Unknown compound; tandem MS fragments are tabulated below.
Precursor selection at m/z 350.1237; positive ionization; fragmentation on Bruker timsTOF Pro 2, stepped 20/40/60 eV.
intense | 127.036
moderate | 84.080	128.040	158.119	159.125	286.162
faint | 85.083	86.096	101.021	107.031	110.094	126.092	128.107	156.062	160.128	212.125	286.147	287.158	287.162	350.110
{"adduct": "[M+H]+", "precursor_ion": "C15H22F2NO4S+", "formula": "C15H21F2NO4S", "groups": "methoxy; sulfonamide; benzene ring; morpholine; aryl fluoride", "smiles": "COCC1CN(S(=O)(=O)Cc2c(F)cccc2F)CC(C)(C)O1"}
